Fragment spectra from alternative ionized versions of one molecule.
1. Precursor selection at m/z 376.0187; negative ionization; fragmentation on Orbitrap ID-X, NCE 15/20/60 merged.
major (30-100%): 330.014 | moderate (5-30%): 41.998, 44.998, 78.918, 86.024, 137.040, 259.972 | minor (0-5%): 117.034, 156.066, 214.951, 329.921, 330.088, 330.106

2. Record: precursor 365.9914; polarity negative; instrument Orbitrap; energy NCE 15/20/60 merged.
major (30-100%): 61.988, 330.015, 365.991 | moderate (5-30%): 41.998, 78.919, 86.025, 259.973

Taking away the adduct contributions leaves 331.0205 from 376.0187 as [M+HCOO]-; 331.0220 from 365.9914 as [M+Cl]-.
Molecular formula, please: C13H15BrFNO3
Annotate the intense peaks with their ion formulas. from the [M+HCOO]- precursor, 330.014 C13H14BrFNO3-, 259.972 C12H7BrNO-, 86.024 C3H4NO2-, 78.918 Br-, 41.998 CNO-
Write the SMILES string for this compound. CC(O)(C(=O)NC1CC(O)C1)c1ccc(F)c(Br)c1
